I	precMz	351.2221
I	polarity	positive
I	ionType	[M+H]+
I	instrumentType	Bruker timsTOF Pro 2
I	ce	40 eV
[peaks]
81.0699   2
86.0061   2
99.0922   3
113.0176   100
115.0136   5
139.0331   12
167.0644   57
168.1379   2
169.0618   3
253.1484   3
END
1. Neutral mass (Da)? 350.2140
2. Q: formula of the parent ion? C18H31N4OS+
3. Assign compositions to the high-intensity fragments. 167.0644 C8H11N2S+; 139.0331 C6H7N2S+; 113.0176 C4H5N2S+
4. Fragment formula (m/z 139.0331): C6H7N2S+
5. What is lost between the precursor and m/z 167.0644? C10H20N2O
6. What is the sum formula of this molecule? C18H30N4OS
7. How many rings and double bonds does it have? 6
8. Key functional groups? amide; tertiary amine; aniline nitrogen; piperidine; piperazine; thiazole
9. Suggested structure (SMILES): C1CN(C(=O)CCC(C)C)CCN1C1CCN(c2nccs2)CC1
